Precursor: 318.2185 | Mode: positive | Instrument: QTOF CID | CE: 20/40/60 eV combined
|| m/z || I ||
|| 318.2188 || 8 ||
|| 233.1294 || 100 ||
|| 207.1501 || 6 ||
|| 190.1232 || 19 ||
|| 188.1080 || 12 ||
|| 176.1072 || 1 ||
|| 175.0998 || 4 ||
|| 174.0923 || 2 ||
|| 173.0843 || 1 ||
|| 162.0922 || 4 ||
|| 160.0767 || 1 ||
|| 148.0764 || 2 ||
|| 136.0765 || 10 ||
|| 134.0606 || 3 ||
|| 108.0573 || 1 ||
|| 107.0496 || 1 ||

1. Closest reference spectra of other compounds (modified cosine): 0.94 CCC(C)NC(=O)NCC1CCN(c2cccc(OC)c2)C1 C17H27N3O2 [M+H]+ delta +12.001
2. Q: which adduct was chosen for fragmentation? [M+H]+
3. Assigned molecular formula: C18H27N3O2
4. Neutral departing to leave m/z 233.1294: C5H11N
5. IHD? 7
6. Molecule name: 1-cyclopentyl-3-{[1-(3-methoxyphenyl)pyrrolidin-3-yl]methyl}urea
7. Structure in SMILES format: COc1cccc(N2CCC(CNC(=O)NC3CCCC3)C2)c1
